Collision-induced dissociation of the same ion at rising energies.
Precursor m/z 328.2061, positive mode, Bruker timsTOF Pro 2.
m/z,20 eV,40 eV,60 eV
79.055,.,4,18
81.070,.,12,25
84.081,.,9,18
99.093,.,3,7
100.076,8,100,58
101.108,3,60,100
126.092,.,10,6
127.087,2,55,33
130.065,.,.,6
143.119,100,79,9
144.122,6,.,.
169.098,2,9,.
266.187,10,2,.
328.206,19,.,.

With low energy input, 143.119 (C7H15N2O+) is the prominent product ion; with high energy input, 101.108 (C5H13N2+) is.
ADDUCT: [M+H]+
FRAGMENTS: 143.119 C7H15N2O+; 127.087 C6H11N2O+; 101.108 C5H13N2+; 100.076 C5H10NO+; 84.081 C5H10N+; 81.070 C6H9+; 79.055 C6H7+
FORMULA: C16H29N3O2S
SMILES: CCSC1CCCC(NC(=O)N2CCCN(C(C)=O)CC2)C1
